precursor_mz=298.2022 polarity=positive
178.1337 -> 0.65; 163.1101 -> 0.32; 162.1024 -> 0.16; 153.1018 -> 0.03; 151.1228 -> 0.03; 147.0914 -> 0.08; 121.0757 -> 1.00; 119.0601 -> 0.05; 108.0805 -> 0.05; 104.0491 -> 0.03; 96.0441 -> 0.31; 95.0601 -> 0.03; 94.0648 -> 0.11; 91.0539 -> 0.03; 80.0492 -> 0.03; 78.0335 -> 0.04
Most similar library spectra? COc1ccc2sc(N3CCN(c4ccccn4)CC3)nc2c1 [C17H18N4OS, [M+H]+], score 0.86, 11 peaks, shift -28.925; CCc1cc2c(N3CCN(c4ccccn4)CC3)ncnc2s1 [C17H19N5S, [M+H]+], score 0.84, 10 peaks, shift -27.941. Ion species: [M+H]+. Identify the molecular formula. C17H23N5. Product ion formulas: 178.1337 C10H16N3+; 163.1101 C9H13N3+; 121.0757 C7H9N2+. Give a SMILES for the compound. CCc1cc(CC)nc(N2CCN(c3ccccn3)CC2)n1. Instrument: Orbitrap ID-X. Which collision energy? 60% (normalized).
